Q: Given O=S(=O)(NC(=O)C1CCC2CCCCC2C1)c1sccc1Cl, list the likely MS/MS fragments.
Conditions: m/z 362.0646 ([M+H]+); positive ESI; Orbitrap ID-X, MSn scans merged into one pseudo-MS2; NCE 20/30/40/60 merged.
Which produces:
[41.039, 0.107][C3H5+]  [53.039, 0.080][C4H5+]  [55.054, 0.142][C4H7+]  [67.054, 0.196][C5H7+]  [72.984, 0.108]  [79.054, 0.154][C6H7+]  [81.070, 1.000][C6H9+]  [95.085, 0.425][C7H11+]  [97.028, 0.124]  [104.956, 0.056]  [116.956, 0.051][C4H2ClS+]  [132.951, 0.104]  [137.132, 0.944][C10H17+]  [180.918, 0.183][C4H2ClO2S2+]  [197.944, 0.073][C4H5ClNO2S2+]  [362.064, 0.137][C15H21ClNO3S2+]
